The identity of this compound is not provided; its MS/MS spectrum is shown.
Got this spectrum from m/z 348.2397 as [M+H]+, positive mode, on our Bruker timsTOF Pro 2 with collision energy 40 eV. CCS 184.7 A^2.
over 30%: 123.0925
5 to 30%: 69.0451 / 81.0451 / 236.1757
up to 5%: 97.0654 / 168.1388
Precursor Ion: C18H30N5O2+
Fragments: 236.1757 C13H22N3O+, 168.1388 C10H18NO+, 123.0925 C7H11N2+, 81.0451 C4H5N2+, 69.0451 C3H5N2+
Formula: C18H29N5O2
Rdbe: 7
Groups: secondary amine, pyrazole
Smiles: CC(CCn1cccn1)NC(c1nc(C(C)C)no1)C1CCOCC1
